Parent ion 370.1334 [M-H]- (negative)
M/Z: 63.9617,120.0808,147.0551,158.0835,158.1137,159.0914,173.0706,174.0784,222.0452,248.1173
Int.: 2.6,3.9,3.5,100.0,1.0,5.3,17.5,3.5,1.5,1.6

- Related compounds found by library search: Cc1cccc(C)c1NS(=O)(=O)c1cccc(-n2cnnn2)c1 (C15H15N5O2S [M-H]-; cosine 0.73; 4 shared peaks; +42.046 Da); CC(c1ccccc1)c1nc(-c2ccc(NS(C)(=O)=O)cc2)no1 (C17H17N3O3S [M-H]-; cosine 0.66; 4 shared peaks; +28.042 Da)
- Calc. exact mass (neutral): 371.1416
- Formula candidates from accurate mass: C10H25N7O4S2 (-0.7 ppm), C18H21N5O2S (-2.5 ppm), C10H20ClF2N9O2 (+2.8 ppm), C11H26N5O5PS (+3.9 ppm); 38 CHNOPSFCl formulas within 5 ppm
- Top-ranked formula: C18H21N5O2S
- 2D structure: Cc1cccc(C)c1NS(=O)(=O)c1c(C)cc(C)c(-n2cnnn2)c1C
- Which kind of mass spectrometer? Orbitrap ID-X
- Collision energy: NCE 30
